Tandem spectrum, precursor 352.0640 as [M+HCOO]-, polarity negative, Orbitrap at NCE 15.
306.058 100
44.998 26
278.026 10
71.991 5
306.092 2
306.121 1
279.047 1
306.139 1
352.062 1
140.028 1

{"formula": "C13H14ClN5S", "fragments": "306.058 C13H13ClN5S-; 278.026 C11H9ClN5S-; 71.991 C2H2NS-", "neutral_losses": "CH2O2 (formic acid from the adduct) to 306.058", "groups": "aniline nitrogen; nitrile; thioether; benzene ring; aryl chloride", "smiles": "CCn1c(CNc2ccc(Cl)cc2)nnc1SCC#N"}
